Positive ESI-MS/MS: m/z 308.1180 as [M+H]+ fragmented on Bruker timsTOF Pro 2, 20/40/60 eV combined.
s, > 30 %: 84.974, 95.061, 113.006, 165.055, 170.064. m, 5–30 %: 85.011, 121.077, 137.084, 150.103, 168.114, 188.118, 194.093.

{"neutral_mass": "307.1103", "precursor_ion": "C13H18N5O2S+", "fragments": "194.093 C9H12N3O2+, 168.114 C8H14N3O+, 150.103 C8H12N3+, 121.077 C7H9N2+, 95.061 C5H7N2+", "formula": "C13H17N5O2S", "rdbe": "8", "groups": "amide; pyrazole", "smiles": "O=C(NC1CCOC1c1cnn(C)c1)c1snnc1CC"}
